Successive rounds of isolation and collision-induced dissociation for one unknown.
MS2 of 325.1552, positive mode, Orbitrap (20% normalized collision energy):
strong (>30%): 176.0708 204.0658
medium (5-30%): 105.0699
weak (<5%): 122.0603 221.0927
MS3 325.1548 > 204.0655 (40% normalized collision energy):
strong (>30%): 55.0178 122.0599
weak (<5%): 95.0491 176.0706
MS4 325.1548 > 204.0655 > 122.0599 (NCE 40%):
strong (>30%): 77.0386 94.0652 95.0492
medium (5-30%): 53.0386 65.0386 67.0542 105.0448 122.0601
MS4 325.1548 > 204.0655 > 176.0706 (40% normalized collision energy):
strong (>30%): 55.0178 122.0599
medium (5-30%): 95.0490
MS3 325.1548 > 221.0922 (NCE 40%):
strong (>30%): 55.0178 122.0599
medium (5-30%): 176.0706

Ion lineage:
C19H21N2O3+ -(C8H11N)-> C11H10NO3+ -(C4H2O2)-> C7H8NO+
C19H21N2O3+ -(C8H11N)-> C11H10NO3+ -(CO)-> C10H10NO2+
C19H21N2O3+ -(C8H8)-> C11H13N2O3+
Question: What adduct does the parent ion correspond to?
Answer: [M+H]+
Question: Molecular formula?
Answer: C19H20N2O3
Question: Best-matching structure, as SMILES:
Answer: c12ccccc1OCCC(=O)N2CC(=O)NC(C)c1ccccc1
Question: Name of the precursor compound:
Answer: 2-(4-oxo-2,3-dihydro-1,5-benzoxazepin-5-yl)-N-[(1S)-1-phenylethyl]acetamide
